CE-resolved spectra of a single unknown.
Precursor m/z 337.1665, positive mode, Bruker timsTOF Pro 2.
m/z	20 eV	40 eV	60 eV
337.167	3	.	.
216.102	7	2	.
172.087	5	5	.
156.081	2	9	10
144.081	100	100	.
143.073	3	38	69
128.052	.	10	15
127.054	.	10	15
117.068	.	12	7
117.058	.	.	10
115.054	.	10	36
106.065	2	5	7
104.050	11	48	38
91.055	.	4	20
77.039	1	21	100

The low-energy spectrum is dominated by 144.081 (C10H10N+), the high-energy spectrum by 77.039 (C6H5+).
Adduct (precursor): [M+H]+. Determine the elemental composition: C19H20N4O2. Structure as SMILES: COC(=O)Cc1cccc(NC(C)c2cn(-c3ccccc3)nn2)c1.
